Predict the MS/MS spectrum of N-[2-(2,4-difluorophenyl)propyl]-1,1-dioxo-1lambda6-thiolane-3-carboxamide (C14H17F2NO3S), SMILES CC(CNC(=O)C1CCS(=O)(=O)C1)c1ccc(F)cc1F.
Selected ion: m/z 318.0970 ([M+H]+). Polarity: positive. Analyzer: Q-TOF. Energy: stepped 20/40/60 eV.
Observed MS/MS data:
M/Z                RelativeIntensity  Annotation
========================================================
85.011             5
127.036            100                C7H5F2+
129.001            12                 C5H5O2S+
147.012            12                 C5H7O3S+
155.068            27                 C9H9F2+
164.039            3                  C5H10NO3S+
172.094            11                 C9H12F2N+
318.098            49                 C14H18F2NO3S+
